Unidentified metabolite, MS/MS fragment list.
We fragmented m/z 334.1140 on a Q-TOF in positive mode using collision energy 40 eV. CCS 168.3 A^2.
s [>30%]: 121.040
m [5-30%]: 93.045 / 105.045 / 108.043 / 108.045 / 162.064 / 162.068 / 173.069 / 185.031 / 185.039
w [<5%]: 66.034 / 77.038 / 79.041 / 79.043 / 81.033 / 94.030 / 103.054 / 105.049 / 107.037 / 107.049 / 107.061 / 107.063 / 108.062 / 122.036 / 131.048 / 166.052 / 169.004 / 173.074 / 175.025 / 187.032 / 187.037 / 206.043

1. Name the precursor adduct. [M+Na]+
2. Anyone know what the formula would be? C15H16F3N3O
3. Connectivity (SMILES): CN(C)C(=O)c1ccc(CNc2ccc(C(F)(F)F)cc2)[nH]1
